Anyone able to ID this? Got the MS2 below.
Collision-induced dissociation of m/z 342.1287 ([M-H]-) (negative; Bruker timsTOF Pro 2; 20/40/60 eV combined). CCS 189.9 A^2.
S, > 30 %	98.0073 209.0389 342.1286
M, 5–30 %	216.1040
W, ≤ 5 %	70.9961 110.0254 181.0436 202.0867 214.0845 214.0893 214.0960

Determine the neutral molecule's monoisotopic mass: 343.1354
Any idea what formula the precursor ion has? C18H20N3O2S-
Major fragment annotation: 216.1040 C13H14NO2-, 209.0389 C9H9N2O2S-, 202.0867 C12H12NO2-, 98.0073 C4H4NS-
Identify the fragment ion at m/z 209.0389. C9H9N2O2S-
Loss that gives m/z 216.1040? C5H6N2S
What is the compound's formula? C18H21N3O2S
Rings/DBs: 10
Which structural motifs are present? amide, lactam, benzene ring, thiazole
Which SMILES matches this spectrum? Cc1ccc(CN2CC(C(=O)NCc3nc(C)cs3)CC2=O)cc1
